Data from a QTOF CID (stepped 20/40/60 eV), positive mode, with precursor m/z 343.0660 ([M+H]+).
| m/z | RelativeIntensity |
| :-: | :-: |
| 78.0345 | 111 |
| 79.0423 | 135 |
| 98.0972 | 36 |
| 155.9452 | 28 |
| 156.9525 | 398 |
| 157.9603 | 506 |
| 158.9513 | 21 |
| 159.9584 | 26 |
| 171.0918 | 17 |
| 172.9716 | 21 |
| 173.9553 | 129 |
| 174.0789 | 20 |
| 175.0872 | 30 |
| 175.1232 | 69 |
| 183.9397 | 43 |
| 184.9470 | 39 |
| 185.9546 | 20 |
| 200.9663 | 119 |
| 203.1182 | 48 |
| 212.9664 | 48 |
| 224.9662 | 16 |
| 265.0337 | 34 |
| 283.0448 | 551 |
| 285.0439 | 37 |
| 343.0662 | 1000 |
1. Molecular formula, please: C14H19BrN2O3
2. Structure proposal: CCC(CC)C(NC(=O)c1ccncc1Br)C(=O)OC
